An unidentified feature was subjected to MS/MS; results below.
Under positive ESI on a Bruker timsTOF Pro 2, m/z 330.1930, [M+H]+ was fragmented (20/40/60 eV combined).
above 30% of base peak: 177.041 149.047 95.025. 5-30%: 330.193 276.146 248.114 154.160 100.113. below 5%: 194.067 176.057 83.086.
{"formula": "C17H23N5O2", "smiles": "O=C(Cn1ncn2nccc2c1=O)N(CC1CC1)C1CCCCC1"}
